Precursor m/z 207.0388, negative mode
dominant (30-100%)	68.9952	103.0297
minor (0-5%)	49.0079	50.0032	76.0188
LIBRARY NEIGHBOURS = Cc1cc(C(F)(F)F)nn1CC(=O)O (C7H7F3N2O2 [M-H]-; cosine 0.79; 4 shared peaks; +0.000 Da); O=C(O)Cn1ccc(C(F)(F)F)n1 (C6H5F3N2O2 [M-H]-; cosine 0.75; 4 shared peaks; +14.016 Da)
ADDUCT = [M-H]-
FORMULA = C7H7F3N2O2
FRAGMENTS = 103.0297 C6H3N2-; 68.9952 CF3-
SMILES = C(C(=O)O)n1cc(C)c(C(F)(F)F)n1
INSTRUMENT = Orbitrap ID-X
COLLISION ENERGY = 60% (normalized)
